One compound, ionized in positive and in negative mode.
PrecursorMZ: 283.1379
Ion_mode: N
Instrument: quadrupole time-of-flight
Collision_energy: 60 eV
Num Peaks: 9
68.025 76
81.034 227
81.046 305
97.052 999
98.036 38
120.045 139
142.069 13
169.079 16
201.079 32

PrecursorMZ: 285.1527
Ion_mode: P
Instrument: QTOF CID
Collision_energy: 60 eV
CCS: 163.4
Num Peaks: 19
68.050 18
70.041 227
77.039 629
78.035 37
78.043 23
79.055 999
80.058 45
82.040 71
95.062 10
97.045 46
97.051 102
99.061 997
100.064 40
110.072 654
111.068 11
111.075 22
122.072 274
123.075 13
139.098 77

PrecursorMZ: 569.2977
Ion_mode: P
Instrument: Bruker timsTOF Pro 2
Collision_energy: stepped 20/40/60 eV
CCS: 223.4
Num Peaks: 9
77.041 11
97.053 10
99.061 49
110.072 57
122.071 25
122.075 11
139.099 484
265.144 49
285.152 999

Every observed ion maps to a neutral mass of 284.1452 from 283.1379 as [M-H]-; 284.1454 from 285.1527 as [M+H]+; 284.1452 from 569.2977 as [2M+H]+.
formula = C13H18F2N4O
fragments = from the [M+H]+ precursor, 122.072 C6H8N3+, 110.072 C5H8N3+, 99.061 C6H8F+, 79.055 C6H7+, 77.039 C6H5+
smiles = O=C(NCc1nncn1C1CC1)C1CCCC(F)(F)C1
